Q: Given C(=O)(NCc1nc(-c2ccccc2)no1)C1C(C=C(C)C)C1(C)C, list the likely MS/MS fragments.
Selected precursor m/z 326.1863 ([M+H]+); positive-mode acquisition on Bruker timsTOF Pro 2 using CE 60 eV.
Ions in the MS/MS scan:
67.0545 127 C5H7+
69.0699 58 C5H9+
77.0387 499 C6H5+
79.0545 493 C6H7+
81.0701 999 C6H9+
91.0546 95 C7H7+
93.0700 140 C7H9+
95.0857 176 C7H11+
105.0696 71 C8H9+
107.0854 29 C8H11+
108.0927 41 C8H12+
109.0647 38 C7H9O+
109.1012 29 C8H13+
119.0605 100 C7H7N2+
123.1165 90 C9H15+
145.0396 196 C8H5N2O+
Collision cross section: 183.8
